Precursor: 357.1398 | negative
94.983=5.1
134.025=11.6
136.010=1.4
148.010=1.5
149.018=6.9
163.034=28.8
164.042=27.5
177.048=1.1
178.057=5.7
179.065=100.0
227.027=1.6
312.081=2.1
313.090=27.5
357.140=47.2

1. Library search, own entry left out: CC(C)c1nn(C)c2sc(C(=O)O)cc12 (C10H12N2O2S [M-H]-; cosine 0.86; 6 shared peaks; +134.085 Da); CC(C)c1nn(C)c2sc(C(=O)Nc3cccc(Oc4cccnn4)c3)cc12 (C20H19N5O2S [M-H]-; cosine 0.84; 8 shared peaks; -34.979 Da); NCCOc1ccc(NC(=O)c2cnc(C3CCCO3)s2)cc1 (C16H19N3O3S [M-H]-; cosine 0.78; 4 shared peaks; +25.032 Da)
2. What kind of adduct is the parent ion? [M-H]-
3. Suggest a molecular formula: C18H22N4O2S
4. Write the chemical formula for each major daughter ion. 313.090 C16H15N3O2S-, 179.065 C9H11N2S-, 164.042 C8H8N2S-, 163.034 C8H7N2S-, 134.025 C7H4NO2-
5. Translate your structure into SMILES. CC(C)c1nn(C)c2sc(C(=O)Nc3ccc(OCCN)cc3)cc12
6. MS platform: Bruker timsTOF Pro 2
7. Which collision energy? 20/40/60 eV combined
8. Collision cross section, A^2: 202.0
